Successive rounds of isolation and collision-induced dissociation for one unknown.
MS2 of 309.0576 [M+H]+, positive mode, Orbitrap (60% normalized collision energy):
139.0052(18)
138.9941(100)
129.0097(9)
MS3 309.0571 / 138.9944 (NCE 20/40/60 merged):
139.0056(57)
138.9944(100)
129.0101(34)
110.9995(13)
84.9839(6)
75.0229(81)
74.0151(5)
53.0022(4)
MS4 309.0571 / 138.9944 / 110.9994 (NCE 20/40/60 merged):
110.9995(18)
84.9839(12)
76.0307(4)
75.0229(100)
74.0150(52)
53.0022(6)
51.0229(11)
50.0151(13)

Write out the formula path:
C13H14ClN4OS+, minus C6H10N4S gives C7H4ClO+, minus CO gives C6H4Cl+
{"formula": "C13H13ClN4OS", "smiles": "CSc1nnc2n1CCCN2C(=O)c1ccc(Cl)cc1"}
